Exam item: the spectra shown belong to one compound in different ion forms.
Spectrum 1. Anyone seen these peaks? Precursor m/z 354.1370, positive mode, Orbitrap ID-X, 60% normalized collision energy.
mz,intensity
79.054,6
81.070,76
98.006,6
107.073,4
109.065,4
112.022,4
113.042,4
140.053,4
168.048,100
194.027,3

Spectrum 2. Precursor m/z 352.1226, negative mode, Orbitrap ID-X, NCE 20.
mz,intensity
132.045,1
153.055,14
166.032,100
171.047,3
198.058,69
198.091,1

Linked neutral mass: 353.1297 from 354.1370 as [M+H]+, 353.1299 from 352.1226 as [M-H]-
Formula	C17H23NO5S
Smiles	N(C(=O)C1CCCCC1C(=O)O)c1sc(CCC)cc1C(=O)OC
